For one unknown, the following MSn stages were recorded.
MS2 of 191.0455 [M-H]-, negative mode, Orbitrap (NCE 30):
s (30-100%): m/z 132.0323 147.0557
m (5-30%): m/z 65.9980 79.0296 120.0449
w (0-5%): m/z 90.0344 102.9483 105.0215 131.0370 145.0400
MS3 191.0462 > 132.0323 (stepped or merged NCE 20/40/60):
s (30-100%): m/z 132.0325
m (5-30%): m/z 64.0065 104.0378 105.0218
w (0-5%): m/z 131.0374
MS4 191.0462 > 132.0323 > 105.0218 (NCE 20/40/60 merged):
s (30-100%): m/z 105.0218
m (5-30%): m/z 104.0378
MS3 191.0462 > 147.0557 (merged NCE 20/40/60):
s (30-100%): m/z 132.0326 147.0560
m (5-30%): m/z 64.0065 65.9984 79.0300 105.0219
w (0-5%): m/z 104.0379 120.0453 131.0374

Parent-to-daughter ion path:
C9H7N2O3- -(C2H3O2)-> C7H4N2O- -(CHN)-> C6H3NO-
C9H7N2O3- -(CO2)-> C8H7N2O-
FORMULA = C9H8N2O3
SMILES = n1cc2c(O)cc(C(=O)O)cc2n1C
